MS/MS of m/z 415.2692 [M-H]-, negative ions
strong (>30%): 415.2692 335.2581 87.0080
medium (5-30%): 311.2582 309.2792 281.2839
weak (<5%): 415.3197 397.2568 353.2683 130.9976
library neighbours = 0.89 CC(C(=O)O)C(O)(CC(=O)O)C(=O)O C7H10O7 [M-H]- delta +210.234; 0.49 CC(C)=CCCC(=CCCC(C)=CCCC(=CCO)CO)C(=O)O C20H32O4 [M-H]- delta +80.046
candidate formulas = C23H39ClF2N2 (-1.2 ppm), C22H40O7 (-2.2 ppm), C18H37ClN8O (-3.4 ppm), C19H40F3N2O2P (-3.5 ppm), C16H38F2N6O2S (+4.7 ppm); 22 CHNOPSFCl formulas within 5 ppm
formula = C22H40O7
fragments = 335.2581 C21H35O3-, 281.2839 C19H37O-, 87.0080 C3H3O3-
class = Carboxylic acids and derivatives
groups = carboxylic acid; alcohol; long alkyl chain
smiles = OC(=O)C(O)(CC(=O)O)C(CCCCCCCCCCCCCCCC)C(=O)O
name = Agaric acid
reported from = Ischnoderma benzoinum
instrument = Orbitrap ID-X
collision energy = NCE 20%
